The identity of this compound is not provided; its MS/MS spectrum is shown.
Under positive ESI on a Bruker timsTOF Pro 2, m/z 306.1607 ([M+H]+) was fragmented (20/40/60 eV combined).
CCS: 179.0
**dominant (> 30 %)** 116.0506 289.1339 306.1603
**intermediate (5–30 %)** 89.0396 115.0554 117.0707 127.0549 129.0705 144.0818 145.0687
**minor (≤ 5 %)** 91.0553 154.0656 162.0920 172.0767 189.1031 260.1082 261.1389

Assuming [M+H]+, what neutral mass results? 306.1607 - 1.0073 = 305.1534 Da.
Against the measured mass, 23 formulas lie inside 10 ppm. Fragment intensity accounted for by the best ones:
C16H20FN3O2 -1.7 ppm, 67%
C19H19N3O +2.0 ppm, 93%
C17H24NO2P -3.4 ppm, 65%
C12H16FN9 +7.1 ppm, 90%
C16H23N3OS -9.0 ppm, 73%
Tie-break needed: C19H19N3O = C12H16FN9 on fragment coverage. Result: C19H19N3O (+2.0 ppm, RDBE 12).
My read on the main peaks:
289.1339 C19H17N2O+, loss of ammonia (H3N)
144.0818 C10H10N+, loss of C9H10N2O
127.0549 C10H7+, loss of C9H13N3O
117.0707 C9H9+, loss of C10H11N3O
116.0506 C8H6N+, loss of C11H14N2O
115.0554 C9H7+, loss of C10H13N3O
89.0396 C7H5+, loss of C12H15N3O
ID: NC(=O)C1CN(Cc2cccc(C#N)c2)CC1c1ccccc1  FORMULA: C19H19N3O
